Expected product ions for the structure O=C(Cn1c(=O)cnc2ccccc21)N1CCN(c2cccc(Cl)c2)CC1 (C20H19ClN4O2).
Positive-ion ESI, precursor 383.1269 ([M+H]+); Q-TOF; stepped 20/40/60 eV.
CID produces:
197.084 (23), 187.051 (80), 159.056 (36), 131.061 (100), 104.050 (6)
CCS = 186.4
